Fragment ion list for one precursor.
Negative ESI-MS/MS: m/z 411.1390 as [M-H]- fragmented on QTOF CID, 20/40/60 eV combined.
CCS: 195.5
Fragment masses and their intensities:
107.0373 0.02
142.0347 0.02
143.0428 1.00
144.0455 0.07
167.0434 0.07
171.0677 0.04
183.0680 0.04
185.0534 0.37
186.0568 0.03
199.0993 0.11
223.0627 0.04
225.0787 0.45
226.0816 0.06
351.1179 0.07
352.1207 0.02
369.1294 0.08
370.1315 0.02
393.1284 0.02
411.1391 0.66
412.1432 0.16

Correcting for [M-H]-, the parent compound comes out at 411.1390 + 1.0073 = 412.1463 Da.
Taking C20H18F2N6O2 from the 174 candidates at 10 ppm (+0.8 ppm error, RDBE 14).
MS2 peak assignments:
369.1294 C18H15F2N6O-, loss of ketene (C2H2O)
351.1179 C18H13F2N6-, loss of C2H4O2
225.0787 C12H9N4O-, loss of C8H8F2N2O
223.0627 C12H7N4O-, loss of C8H10F2N2O
199.0993 C11H11N4-, loss of C9H6F2N2O2
185.0534 C8H7F2N2O-, loss of C12H10N4O
171.0677 C9H7N4-, loss of C11H10F2N2O2
167.0434 C8H5F2N2-, loss of C12H12N4O2
143.0428 C6H5F2N2-, loss of C14H12N4O2
Correct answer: CC(=O)Nc1cc(F)c(F)cc1NC(=O)CCc1c(C)nc2c(C#N)cnn2c1C with formula C20H18F2N6O2
